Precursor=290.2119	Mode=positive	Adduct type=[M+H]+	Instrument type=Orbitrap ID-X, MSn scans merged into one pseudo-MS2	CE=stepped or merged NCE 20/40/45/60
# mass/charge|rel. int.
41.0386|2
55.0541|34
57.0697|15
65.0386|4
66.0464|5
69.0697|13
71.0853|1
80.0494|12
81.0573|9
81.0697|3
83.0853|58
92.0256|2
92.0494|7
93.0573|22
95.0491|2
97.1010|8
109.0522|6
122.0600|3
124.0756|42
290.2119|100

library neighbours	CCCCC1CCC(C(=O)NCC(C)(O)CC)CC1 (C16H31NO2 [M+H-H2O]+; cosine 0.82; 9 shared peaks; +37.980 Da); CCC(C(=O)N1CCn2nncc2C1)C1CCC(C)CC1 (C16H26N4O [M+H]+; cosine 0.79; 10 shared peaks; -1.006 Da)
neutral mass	289.2042
formula	C18H27NO2
class	Monoterpenoids
smiles	COc1ccc(NC(=O)C2CC(C)CCC2C(C)C)cc1
